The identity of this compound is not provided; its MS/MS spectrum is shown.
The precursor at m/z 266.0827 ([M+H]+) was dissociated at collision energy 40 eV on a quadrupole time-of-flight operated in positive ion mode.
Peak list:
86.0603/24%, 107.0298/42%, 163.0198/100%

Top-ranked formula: C13H12FNO4. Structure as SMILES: CNC(=O)CCOC(=O)c1cc2cc(F)ccc2o1.
